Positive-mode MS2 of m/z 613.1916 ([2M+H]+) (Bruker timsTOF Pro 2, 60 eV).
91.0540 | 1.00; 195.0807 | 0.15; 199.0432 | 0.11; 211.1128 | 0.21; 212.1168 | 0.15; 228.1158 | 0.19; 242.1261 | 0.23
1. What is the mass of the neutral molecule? 306.0926
2. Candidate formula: C16H18O4S
3. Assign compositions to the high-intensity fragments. 199.0432 C9H11O3S+, 91.0540 C7H7+
4. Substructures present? sulfone; methoxy; benzene ring
5. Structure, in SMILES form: COc1cc(C)c(S(=O)(=O)Cc2ccccc2)cc1OC
